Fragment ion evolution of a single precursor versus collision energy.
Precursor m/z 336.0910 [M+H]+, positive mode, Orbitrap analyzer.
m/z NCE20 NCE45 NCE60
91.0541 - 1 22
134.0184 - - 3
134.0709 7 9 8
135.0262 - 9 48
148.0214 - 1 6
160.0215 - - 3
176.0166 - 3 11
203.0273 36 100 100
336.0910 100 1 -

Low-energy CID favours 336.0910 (C17H14N5OS+), whereas high-energy CID favours 203.0273 (C10H7N2OS+).
- Peak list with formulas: 203.0273 C10H7N2OS+
- Formula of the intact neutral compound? C17H13N5OS
- Give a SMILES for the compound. Cc1cn2nc(C(=O)Nc3nc(-c4ccccc4)cs3)ccc2n1
